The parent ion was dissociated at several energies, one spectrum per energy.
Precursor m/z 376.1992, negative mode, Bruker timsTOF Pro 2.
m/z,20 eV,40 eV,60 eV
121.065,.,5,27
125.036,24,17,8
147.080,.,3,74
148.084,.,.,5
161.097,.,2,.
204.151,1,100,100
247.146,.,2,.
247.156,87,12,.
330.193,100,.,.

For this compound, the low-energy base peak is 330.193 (C17H24N5O2-) and the high-energy base peak is 204.151 (C12H18N3-).
Selected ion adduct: [M+HCOO]-
Which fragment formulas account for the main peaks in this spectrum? 330.193 C17H24N5O2-, 247.156 C13H19N4O-, 204.151 C12H18N3-, 125.036 C5H5N2O2-
Chemical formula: C17H25N5O2
Resolved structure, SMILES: Cc1cc(NC(=O)NC2CNC(=O)C2)cnc1N1CCCCC1C
Substance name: 1-[5-methyl-6-(2-methylpiperidin-1-yl)pyridin-3-yl]-3-(5-oxopyrrolidin-3-yl)urea
